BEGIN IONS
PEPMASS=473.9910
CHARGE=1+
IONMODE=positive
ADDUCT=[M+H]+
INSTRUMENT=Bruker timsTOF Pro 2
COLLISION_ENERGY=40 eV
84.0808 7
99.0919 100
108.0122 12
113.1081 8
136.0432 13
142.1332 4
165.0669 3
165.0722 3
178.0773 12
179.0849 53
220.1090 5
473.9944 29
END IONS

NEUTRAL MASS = 472.9845
PRECURSOR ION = C14H22BrClN3O4S2+
FORMULA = C14H21BrClN3O4S2
RDBE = 5
GROUPS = tertiary amine; sulfonamide; benzene ring; piperazine; aryl chloride; aryl bromide
SMILES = CS(=O)(=O)NCCCN1CCN(S(=O)(=O)c2ccc(Br)cc2Cl)CC1
